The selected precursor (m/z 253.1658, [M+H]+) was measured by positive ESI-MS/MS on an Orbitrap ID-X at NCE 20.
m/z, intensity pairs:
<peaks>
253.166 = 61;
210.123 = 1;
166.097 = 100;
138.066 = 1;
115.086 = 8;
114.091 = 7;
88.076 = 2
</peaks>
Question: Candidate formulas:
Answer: C12H20N4O2 (-0.4 ppm), C7H21ClN8 (+3.0 ppm), C11H24O6 (+4.9 ppm); 4 CHNOPSFCl formulas within 5 ppm
Question: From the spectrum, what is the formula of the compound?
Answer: C12H20N4O2
Question: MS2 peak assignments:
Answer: 166.097 C8H12N3O+; 115.086 C5H11N2O+; 114.091 C6H12NO+
Question: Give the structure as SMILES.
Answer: CCn1ccnc(N2CCN(CCO)CC2)c1=O
